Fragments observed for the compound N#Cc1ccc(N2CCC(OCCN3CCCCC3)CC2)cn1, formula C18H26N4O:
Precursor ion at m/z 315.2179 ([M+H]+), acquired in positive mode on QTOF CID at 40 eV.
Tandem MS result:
mz=186.103 int=100 "C11H12N3+"; mz=112.112 int=87 "C7H14N+"; mz=158.072 int=21 "C9H8N3+"; mz=132.056 int=21 "C7H6N3+"; mz=130.040 int=14 "C7H4N3+"; mz=130.123 int=7 "C7H16NO+"; mz=144.056 int=6 "C8H6N3+"
Ion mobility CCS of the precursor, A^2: 170.7
